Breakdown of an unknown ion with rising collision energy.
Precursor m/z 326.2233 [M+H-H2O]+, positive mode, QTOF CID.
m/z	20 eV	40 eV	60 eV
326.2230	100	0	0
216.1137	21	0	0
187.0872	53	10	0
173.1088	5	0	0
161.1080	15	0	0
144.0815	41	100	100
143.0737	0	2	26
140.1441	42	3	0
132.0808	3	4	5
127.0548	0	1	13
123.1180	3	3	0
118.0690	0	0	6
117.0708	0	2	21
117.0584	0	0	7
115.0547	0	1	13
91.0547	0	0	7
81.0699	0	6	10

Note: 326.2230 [C20H28N3O+] is the top peak at low CE, replaced by 144.0815 [C10H10N+] once the energy is high.
Fragments: 216.1137 C12H14N3O+, 187.0872 C11H11N2O+, 161.1080 C10H13N2+, 144.0815 C10H10N+, 143.0737 C10H9N+, 140.1441 C9H18N+, 127.0548 C10H7+, 115.0547 C9H7+
Formula: C20H29N3O2
Smiles: CC(O)(CNC(=O)NCCc1c[nH]c2ccccc12)C1CCCCC1
